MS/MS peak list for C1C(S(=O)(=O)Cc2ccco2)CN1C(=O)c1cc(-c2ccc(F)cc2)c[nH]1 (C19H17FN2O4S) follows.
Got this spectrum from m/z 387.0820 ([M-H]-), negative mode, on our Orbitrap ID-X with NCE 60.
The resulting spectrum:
243.092 [8]
215.061 [2]
160.055 [100]
64.970 [4]
63.962 [36]
41.998 [18] = CNO-
